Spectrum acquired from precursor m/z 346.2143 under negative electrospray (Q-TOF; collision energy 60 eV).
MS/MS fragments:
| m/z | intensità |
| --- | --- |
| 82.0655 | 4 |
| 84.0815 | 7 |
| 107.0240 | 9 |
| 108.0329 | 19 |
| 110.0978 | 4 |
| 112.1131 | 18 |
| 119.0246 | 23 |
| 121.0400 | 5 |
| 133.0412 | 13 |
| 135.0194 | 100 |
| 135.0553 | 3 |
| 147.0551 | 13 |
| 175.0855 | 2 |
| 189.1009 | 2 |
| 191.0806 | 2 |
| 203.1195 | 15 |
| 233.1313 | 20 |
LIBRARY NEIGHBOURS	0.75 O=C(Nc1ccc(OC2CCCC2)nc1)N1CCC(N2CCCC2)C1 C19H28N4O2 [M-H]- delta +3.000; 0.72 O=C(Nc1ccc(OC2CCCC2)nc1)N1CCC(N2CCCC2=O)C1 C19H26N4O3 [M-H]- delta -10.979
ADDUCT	[M-H]-
FORMULA	C19H29N3O3
FRAGMENTS	135.0194 C6H3N2O2-, 119.0246 C6H3N2O-, 108.0329 C5H4N2O-
RDBE	7
SMILES	CC(C)C1CN(C(=O)Nc2ccc(OC3CCCC3)nc2)CCCO1
